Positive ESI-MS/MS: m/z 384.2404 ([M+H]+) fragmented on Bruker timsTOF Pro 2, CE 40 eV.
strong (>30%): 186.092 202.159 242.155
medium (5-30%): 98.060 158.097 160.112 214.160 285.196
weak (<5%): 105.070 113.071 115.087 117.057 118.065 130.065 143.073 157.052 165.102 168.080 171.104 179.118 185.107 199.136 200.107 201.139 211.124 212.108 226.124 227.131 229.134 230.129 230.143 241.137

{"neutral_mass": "383.2321", "candidate_formulas": "C19H34N3O3P (-1.7 ppm), C21H29N5O2 (+2.6 ppm), C18H33ClF3N3 (+4.2 ppm); 35 CHNOPSFCl formulas within 10 ppm", "formula": "C21H29N5O2", "precursor_ion": "C21H30N5O2+", "smiles": "CCCc1c(C(=O)NC2CCN(C)C2=O)nnn1-c1ccc(C(C)(C)C)cc1", "name": "1-(4-tert-butylphenyl)-N-(1-methyl-2-oxopyrrolidin-3-yl)-5-propyl-1H-1,2,3-triazole-4-carboxamide"}
